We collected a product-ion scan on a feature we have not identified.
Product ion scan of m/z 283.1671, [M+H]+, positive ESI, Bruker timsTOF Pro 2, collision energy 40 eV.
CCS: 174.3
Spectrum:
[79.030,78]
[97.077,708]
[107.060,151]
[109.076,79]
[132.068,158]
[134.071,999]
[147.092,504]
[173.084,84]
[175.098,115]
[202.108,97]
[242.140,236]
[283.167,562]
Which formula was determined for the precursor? C15H19N6+. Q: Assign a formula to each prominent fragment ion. 242.140 C13H16N5+; 147.092 C9H11N2+; 134.071 C7H8N3+; 132.068 C8H8N2+; 97.077 C5H9N2+. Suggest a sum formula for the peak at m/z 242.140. C13H16N5+. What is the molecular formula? C15H18N6. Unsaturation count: 10. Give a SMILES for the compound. Cc1cc(C)n(-c2ccc(N3CCC(C#N)CC3)nn2)n1.
